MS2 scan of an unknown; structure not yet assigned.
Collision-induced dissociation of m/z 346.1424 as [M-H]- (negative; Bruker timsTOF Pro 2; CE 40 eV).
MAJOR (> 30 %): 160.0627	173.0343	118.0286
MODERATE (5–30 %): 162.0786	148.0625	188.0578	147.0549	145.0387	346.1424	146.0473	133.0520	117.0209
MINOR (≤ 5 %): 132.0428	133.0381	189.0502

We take [M-H]-, so the intact neutral weighs 346.1424 + 1.0073 = 347.1497 Da.
10 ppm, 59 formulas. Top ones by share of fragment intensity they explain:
C18H17N7O +0.6 ppm, 93%
C15H18FN7O2 -2.7 ppm, 93%
C16H22N5O2P -4.1 ppm, 93%
Parsimony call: C18H17N7O (+0.6 ppm, RDBE 14) beats C15H18FN7O2, which covers the fragments equally but needs more heteroatom kinds.
Product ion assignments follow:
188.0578 C8H6N5O-, loss of C10H10N2
173.0343 C7H3N5O-, loss of C11H13N2
162.0786 C7H8N5-, loss of C11H8N2O
160.0627 C7H6N5-, loss of C11H10N2O
148.0625 C6H6N5-, loss of C12H10N2O
Structural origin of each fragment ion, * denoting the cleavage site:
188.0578 *C(=O)CN(C)c1ncnc2nc[nH]c12
173.0343 *C(=O)CN(*)c1ncnc2nc[nH]c12
162.0786 *CN(C)c1ncnc2nc[nH]c12
160.0627 *CN(C)c1ncnc2nc[nH]c12
Match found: C18H17N7O / CN(CC(=O)NCc1cccc2cccnc12)c1ncnc2nc[nH]c12
Isomers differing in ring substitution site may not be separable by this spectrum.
